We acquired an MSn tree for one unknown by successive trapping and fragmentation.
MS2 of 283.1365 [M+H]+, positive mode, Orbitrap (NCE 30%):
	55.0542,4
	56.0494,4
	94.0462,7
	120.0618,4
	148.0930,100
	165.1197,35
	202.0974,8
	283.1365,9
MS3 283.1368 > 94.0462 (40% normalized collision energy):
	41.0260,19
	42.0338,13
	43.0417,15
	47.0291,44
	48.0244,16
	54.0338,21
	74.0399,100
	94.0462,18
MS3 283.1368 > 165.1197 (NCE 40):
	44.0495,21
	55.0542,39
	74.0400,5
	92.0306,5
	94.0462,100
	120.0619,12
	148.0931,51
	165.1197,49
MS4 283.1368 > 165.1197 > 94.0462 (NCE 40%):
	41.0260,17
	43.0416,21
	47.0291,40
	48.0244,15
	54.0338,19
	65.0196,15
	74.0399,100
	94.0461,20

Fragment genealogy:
C13H17F2N4O+ -(C10H11N3O)-> C3H6F2N+
C13H17F2N4O+ -(C6H2N2O)-> C7H15F2N2+ -(C4H9N)-> C3H6F2N+
1. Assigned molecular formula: C13H16F2N4O
2. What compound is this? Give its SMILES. N#Cc1ccc(C(=O)NC2CCN(CC(F)F)CC2)[nH]1
